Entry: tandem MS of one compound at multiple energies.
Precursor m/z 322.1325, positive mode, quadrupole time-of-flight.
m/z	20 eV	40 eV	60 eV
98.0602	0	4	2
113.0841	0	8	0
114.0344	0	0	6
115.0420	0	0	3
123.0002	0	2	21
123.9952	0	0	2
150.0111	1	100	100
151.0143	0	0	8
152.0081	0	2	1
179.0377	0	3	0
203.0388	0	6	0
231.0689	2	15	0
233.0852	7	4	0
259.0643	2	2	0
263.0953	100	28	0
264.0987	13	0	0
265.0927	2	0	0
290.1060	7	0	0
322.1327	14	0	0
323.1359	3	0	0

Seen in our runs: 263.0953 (C14H16ClN2O+) tops the low-energy scan, 150.0111 (C8H5ClN+) tops the high-energy scan.
Adduct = [M+H]+
Fragments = 263.0953 C14H16ClN2O+, 231.0689 C13H12ClN2+, 150.0111 C8H5ClN+, 123.0002 C7H4Cl+
Formula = C16H20ClN3O2
Smiles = CNC(=O)C1(COC)CCCN1Cc1ccc(Cl)cc1C#N
